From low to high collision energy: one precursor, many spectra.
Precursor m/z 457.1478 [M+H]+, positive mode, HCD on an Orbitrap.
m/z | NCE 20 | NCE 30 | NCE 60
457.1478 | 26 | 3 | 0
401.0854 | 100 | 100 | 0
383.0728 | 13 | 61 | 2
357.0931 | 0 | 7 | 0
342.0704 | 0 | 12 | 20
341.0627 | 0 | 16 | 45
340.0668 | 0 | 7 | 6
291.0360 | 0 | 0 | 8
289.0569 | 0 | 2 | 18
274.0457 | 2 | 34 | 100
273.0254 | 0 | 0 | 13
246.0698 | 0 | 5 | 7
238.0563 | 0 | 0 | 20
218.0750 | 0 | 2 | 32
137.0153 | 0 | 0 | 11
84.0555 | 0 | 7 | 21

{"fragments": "383.0728 C19H16ClN4OS+, 274.0457 C15H13ClNS+, 218.0750 C11H12N3S+, 84.0555 C3H6N3+", "formula": "C23H25ClN4O2S", "class": "Organoheterocyclic compounds / Thienodiazepines", "name": "(-)-JQ1", "smiles": "Cc1sc2c(c1C)C(c1ccc(Cl)cc1)=NC(CC(=O)OC(C)(C)C)c1nnc(C)n1-2"}
